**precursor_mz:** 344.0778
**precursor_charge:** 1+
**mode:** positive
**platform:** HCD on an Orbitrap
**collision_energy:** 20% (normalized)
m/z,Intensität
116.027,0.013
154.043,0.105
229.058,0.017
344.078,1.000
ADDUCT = [M+H]+
FORMULA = C13H12F3N5OS
FRAGMENTS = 154.043 C6H8N3S+
SMILES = Cc1nnc(N2CC(NC(=O)c3ccc(C(F)(F)F)nc3)C2)s1
